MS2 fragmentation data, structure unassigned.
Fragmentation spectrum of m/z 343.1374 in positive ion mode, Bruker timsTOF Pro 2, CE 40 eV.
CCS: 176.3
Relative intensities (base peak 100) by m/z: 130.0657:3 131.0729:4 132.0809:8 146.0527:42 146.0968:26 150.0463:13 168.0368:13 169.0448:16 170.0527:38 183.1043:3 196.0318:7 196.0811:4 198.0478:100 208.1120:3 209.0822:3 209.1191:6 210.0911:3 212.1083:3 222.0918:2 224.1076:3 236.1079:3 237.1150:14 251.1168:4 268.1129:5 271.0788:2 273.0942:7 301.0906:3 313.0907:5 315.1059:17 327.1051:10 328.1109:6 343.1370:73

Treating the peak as [M+H]+ leaves a neutral of 343.1374 - 1.0073 = 342.1301 Da.
Accurate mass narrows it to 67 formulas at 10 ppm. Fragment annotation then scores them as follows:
C20H20ClFN2 +0.6 ppm, 92%
C15H17F3N4O2 -0.7 ppm, 87%
C18H16F2N4O +2.6 ppm, 98%
C10H15FN10O3 -3.3 ppm, 89%
The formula C18H16F2N4O best accounts for the observed fragments, at +2.6 ppm and RDBE 12.
The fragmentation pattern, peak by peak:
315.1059 C16H13F2N4O+, loss of ethylene (C2H4)
198.0478 C8H6F2N3O+, loss of C10H11N
170.0527 C7H6F2N3+, loss of C11H11NO
150.0463 C7H5FN3+, loss of C11H12FNO
146.0968 C10H12N+, loss of C8H5F2N3O
The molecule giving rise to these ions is CC1CCN(C(=O)c2ccc3nnc(C(F)F)n3c2)c2ccccc21 (C18H16F2N4O).
